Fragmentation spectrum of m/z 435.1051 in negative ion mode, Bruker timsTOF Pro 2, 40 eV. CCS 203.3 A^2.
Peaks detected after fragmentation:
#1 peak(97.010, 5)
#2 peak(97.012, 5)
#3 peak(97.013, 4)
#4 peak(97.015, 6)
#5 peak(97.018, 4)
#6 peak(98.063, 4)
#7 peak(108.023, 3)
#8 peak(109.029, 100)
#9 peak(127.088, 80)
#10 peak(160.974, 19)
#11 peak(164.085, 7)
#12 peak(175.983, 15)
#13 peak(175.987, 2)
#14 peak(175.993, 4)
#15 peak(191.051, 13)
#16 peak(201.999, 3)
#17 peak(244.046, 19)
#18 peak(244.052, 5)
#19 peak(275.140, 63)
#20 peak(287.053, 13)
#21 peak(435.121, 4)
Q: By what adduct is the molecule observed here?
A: [M-H]-
Q: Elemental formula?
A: C20H24N2O5S2
Q: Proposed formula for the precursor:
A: C20H23N2O5S2-
Q: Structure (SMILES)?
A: Cc1ccc(S(=O)(=O)N2CCCC(C(=O)NCC3COc4ccccc4O3)C2)s1
Q: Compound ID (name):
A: N-[(2,3-dihydro-1,4-benzodioxin-2-yl)methyl]-1-[(5-methylthiophen-2-yl)sulfonyl]piperidine-3-carboxamide
